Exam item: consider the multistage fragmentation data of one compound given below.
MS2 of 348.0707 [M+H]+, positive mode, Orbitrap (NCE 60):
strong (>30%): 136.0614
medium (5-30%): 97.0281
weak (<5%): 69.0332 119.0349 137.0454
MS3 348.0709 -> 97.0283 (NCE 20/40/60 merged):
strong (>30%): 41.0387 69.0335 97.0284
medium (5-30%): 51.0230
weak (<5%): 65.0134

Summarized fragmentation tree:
C10H15N5O7P+ -(C5H10N5O5P)-> C5H5O2+
Formula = C10H14N5O7P
Class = Nucleosides, nucleotides, and analogues > Purine nucleotides > Purine ribonucleotides
Smiles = Nc1ncnc2c1ncn2C1OC(COP(=O)(O)O)C(O)C1O
Name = 5'-adenylic acid
Reported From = Homo sapiens, Caenorhabditis elegans, Phaseolus vulgaris and others
